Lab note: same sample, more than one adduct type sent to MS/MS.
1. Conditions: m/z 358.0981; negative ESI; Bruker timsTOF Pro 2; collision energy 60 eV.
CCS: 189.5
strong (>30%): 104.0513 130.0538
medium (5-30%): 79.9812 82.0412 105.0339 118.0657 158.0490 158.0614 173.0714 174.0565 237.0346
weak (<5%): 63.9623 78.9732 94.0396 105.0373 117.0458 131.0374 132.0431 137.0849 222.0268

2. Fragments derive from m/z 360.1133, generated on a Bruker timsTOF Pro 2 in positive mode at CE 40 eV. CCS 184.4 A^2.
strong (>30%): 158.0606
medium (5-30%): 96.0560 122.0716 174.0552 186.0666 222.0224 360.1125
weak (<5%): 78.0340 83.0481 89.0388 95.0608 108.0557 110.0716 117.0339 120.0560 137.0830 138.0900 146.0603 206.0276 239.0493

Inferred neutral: 359.1054 from 358.0981 as [M-H]-, 359.1060 from 360.1133 as [M+H]+
Determine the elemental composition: C16H17N5O3S. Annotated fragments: from the [M+H]+ precursor, 222.0224 C10H8NO3S+, 158.0606 C10H8NO+, 146.0603 C9H8NO+, 122.0716 C6H8N3+, 96.0560 C4H6N3+. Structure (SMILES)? Cc1nc(-c2ccc(S(=O)(=O)NC3CCc4ncnn4C3)cc2)co1.
